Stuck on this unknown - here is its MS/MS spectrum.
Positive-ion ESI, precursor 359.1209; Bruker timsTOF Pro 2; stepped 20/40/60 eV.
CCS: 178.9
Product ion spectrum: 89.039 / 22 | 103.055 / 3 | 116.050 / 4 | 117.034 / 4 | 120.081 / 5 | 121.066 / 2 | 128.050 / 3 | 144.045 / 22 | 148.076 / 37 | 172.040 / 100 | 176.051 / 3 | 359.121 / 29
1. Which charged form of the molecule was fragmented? [M+H]+
2. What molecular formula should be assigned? C19H16F2N2O3
3. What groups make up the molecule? amide, benzene ring, pyridine
4. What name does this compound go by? N-{2-[2-(difluoromethoxy)phenyl]ethyl}-1-oxo-1,2-dihydroisoquinoline-4-carboxamide
5. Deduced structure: O=C(NCCc1ccccc1OC(F)F)c1c[nH]c(=O)c2ccccc12
